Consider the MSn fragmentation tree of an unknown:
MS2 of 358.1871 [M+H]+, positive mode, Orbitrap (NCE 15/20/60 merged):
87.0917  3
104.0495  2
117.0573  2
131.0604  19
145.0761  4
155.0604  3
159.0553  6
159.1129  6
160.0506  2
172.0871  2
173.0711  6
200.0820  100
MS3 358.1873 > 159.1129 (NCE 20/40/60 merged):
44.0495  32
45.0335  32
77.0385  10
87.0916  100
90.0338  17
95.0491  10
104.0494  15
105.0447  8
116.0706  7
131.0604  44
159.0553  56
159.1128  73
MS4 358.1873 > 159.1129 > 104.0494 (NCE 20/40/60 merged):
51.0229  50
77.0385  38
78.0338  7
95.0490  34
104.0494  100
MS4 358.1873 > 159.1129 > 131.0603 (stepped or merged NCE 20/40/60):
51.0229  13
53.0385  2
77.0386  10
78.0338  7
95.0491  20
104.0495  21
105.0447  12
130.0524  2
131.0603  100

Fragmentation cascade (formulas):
C18H24N5O3+ -(C11H9N3O)-> C7H15N2O2+ -(H9NO2)-> C7H6N+
formula: C18H23N5O3
smiles: c1ccc(NC(=O)N2CCN(C(=O)C(C)O)CC2)c(-n2ccc(C)n2)c1
